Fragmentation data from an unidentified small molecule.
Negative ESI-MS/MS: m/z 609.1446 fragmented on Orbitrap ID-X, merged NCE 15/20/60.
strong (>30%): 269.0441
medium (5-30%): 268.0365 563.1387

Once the [M+HCOO]- adduct is accounted for, M = 609.1446 - 44.9982 = 564.1464 Da.
5 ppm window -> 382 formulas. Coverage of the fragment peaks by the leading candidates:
C19H25FN6O13 +0.1 ppm, 100%
C33H21N6O2P +0.1 ppm, 100%
C23H20N10O8 -0.3 ppm, 100%
C26H28O14 -2.7 ppm, 100%
Parsimony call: C26H28O14 (-2.7 ppm, RDBE 13) beats C23H20N10O8, which covers the fragments equally but needs more heteroatom kinds.
Sub-formulas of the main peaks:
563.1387 C26H27O14-, loss of formic acid from the adduct (CH2O2)
269.0441 C15H9O5-, loss of C12H20O11
268.0365 C15H8O5-, loss of C12H21O11
Product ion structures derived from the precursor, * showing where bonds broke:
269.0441 *Oc1cc(O)c2c(=O)cc(-c3ccc(O)cc3)oc2c1
268.0365 *Oc1cc(O)c2c(=O)cc(-c3ccc(O)cc3)oc2c1
How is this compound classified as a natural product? Shikimates and Phenylpropanoids; Flavonoids
What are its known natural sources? Petroselinum crispum, Linum salsoloides, Limonium axillare, Lens culinaris and 1 more
Identification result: apiin (C26H28O14) with SMILES O=c1cc(-c2ccc(O)cc2)oc2cc(OC3OC(CO)C(O)C(O)C3OC3OCC(O)(CO)C3O)cc(O)c12.
